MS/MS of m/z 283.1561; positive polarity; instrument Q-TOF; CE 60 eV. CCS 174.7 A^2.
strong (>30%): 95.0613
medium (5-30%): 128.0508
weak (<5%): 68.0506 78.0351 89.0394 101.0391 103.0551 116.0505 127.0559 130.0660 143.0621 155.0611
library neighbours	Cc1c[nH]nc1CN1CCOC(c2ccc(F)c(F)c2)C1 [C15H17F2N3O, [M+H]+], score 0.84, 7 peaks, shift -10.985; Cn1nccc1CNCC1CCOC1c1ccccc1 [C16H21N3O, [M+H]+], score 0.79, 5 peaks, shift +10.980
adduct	[M+H]+
candidate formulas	C13H27FOS2 (+0.3 ppm), C16H18N4O (+2.7 ppm), C11H18F4N4 (+7.3 ppm), C13H22N4OS (-9.2 ppm), C13H28ClO2P (-9.6 ppm); 19 CHNOPSFCl formulas within 10 ppm
formula	C16H18N4O
fragments	128.0508 C9H6N+; 116.0505 C8H6N+; 95.0613 C5H7N2+
smiles	Cc1c[nH]nc1CN1CCOC(c2cccc(C#N)c2)C1
